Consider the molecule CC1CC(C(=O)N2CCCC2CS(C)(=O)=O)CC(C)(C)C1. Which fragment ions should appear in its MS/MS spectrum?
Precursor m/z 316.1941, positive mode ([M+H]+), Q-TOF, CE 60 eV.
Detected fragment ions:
- high (over 30%): 69.070 70.065 83.085
- mid (5 to 30%): 67.054 84.081 95.016 164.074
- low (up to 5%): 81.070 236.203
Collision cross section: 176.6
